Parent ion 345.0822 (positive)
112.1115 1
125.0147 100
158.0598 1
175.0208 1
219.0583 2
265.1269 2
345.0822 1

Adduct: [M+H]+
Formula: C18H17ClN2OS
Fragments: 125.0147 C7H6Cl+
Diagnostic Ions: 125.0147 = chlorobenzyl
Smiles: CC1CCc2c(sc3ncn(Cc4ccc(Cl)cc4)c(=O)c23)C1
Instrument: Orbitrap ID-X
Collision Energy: NCE 45
